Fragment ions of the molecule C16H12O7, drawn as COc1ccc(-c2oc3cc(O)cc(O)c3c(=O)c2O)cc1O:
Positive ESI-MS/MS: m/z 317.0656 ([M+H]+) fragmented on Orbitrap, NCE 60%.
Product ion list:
#	mass	rel_int	Annotation
1	92.0254	21	C6H4O+
2	93.0331	18	C6H5O+
3	153.0181	100	C7H5O4+
4	217.0498	18
5	228.0422	20
6	229.0501	25
7	245.0451	23
8	246.0526	16
9	273.0400	15	C14H9O6+
10	274.0483	17	C14H10O6+
11	302.0435	20	C15H10O7+
